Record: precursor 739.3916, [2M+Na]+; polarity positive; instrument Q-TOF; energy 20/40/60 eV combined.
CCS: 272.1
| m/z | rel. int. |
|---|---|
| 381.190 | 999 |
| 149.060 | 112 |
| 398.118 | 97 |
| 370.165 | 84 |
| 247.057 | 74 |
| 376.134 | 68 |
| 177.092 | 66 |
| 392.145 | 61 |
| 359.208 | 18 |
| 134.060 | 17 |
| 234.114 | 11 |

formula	C19H26N4O3
fragments	381.190 C19H26N4NaO3+
groups	amide
smiles	CC(C)c1noc(C(NC(=O)c2cccn2C2CC2)C2CCOCC2)n1
